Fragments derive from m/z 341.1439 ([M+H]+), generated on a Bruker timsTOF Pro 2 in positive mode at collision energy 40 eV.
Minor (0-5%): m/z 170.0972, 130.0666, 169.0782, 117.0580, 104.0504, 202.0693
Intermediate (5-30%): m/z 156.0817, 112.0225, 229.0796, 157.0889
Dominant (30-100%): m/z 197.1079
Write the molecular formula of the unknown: C18H20N4OS. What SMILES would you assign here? Cc1nnc(C(C)SCc2nn(-c3ccccc3)c3c2CCC3)o1.
